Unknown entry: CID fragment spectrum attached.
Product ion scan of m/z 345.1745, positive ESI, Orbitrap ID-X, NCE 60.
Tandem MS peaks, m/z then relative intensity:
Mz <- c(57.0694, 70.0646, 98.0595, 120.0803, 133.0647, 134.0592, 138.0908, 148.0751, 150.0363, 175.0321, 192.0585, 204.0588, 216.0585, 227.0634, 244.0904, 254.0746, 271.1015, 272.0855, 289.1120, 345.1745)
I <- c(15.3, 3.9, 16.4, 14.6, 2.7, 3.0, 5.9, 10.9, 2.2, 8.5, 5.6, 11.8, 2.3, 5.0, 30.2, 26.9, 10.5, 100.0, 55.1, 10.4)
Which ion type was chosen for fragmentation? [M+H]+. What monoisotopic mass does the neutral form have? 344.1671. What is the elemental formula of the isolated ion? C18H25N4OS+. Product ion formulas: 289.1120 C14H17N4OS+; 272.0855 C14H14N3OS+; 254.0746 C14H12N3S+; 244.0904 C13H14N3S+; 98.0595 C5H8NO+. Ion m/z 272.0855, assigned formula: C14H14N3OS+. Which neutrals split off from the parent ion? C4H8 (butene) to 289.1120. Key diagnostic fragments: 57.0694 = butyl cation. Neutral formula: C18H24N4OS. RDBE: 9. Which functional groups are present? amide, aniline nitrogen, pyrrolidine, thiophene, pyrimidine. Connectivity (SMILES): CC(C)(C)NC(=O)C1CCN(c2ncnc3sc4c(c23)CCC4)C1.
